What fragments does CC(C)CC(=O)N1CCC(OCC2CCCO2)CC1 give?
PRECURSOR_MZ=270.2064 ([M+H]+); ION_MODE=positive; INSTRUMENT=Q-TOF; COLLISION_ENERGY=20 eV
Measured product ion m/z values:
HIGH: 84.081 [C5H10N+], 168.139 [C10H18NO+], 270.207 [C15H28NO3+]
MID: 186.150 [C10H20NO2+]
